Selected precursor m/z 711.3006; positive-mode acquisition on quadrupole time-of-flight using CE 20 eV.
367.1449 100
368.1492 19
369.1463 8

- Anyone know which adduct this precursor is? [2M+Na]+
- Provide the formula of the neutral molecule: C19H24N2O2S
- Interpreted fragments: 367.1449 C19H24N2NaO2S+
